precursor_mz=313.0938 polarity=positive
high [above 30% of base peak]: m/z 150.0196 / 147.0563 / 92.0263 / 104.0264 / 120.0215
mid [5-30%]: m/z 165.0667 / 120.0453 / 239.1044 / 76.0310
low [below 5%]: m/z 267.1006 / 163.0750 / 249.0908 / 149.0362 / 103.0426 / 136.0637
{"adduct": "[M+H]+", "candidate_formulas": "C15H12N4O4 (+2.1 ppm), C16H8N8 (-2.1 ppm), C13H20ClF2O2P (+2.5 ppm), C11H16F3N2O3P (+4.7 ppm), C9H13N8O3P (+5.4 ppm); 55 CHNOPSFCl formulas within 10 ppm", "formula": "C15H12N4O4", "smiles": "c1cc(C(=O)Nc2ncnc3oc(C)c(C)c23)ccc1[N+](=O)[O-]", "name": "N-{5,6-dimethylfuro[2,3-d]pyrimidin-4-yl}-4-nitrobenzamide", "instrument": "Bruker timsTOF Pro 2", "collision_energy": "40 eV", "ccs": "171.6"}
